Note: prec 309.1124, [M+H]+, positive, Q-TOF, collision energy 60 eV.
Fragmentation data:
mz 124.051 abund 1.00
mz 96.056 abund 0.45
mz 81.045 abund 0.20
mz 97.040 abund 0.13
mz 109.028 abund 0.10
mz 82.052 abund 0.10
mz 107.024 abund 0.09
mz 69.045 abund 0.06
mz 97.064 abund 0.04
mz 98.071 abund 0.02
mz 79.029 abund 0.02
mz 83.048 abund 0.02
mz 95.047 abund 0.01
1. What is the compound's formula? C14H17ClN4O2
2. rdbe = 8
3. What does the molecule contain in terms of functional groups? urea; benzene ring; pyrazole; aryl chloride
4. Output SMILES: c1ccc(OC(C)CNC(=O)Nc2cnn(C)c2)c(Cl)c1
